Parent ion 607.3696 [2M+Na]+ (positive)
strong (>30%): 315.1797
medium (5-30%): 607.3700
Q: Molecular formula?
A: C15H24N4O2
Q: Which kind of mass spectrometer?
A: Bruker timsTOF Pro 2
Q: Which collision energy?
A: 20 eV
Q: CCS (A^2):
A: 252.8
